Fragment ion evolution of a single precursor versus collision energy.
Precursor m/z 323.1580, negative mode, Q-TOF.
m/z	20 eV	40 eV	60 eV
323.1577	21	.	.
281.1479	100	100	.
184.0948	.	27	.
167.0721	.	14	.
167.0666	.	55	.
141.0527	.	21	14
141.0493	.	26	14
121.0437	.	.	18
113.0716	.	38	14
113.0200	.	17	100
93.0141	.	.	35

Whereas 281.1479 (C15H19F2N2O-) is the most intense fragment under gentle conditions, 113.0200 (C6H3F2-) prevails under harsh ones.
1. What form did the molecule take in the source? [M-H]-
2. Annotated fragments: 281.1479 C15H19F2N2O-, 184.0948 C10H12F2N-, 167.0666 C10H9F2-, 141.0527 C8H7F2-, 113.0716 C5H9N2O-, 113.0200 C6H3F2-, 93.0141 C6H2F-
3. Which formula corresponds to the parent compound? C17H22F2N2O2
4. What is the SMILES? C(CC(C)NC(=O)C1CCCN1C(C)=O)c1ccc(F)c(F)c1
